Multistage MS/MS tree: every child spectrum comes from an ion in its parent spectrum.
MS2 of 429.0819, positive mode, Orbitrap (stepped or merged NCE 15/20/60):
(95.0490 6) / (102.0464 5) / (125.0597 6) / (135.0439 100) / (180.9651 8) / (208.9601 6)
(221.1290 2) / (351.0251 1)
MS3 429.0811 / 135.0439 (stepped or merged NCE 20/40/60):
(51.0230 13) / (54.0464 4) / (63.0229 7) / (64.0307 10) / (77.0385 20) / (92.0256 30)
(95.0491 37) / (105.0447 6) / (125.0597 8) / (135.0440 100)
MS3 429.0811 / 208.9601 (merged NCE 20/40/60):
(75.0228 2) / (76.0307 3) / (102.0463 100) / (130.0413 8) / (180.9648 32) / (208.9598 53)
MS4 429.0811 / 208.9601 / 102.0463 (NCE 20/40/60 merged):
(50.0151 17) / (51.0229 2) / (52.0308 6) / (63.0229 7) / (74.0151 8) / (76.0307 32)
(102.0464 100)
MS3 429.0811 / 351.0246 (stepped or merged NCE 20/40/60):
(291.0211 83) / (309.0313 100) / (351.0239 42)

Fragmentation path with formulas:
C21H22BrN2O3+, minus C13H15BrN2O gives C8H7O2+
C21H22BrN2O3+, minus C12H16N2O2 gives C9H6BrO+, minus CBrO gives C8H6+
Adduct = [M+H]+
Formula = C21H21BrN2O3
Smiles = C1CN(C(=O)C=Cc2ccc(Br)cc2)CCN1C(=O)c1ccc(OC)cc1
